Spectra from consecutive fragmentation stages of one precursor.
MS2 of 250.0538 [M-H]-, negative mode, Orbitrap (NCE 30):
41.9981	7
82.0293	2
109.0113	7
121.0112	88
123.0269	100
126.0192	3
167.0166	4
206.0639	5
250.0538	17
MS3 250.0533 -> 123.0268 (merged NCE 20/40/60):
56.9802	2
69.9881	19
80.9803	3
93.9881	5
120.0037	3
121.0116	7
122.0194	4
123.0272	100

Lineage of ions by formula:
C12H12NO3S- -(C5H5NO3)-> C7H7S-
Formula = C12H13NO3S
Smiles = C(=O)(O)C1(NC(=O)c2cc3c(s2)CCC3)CC1
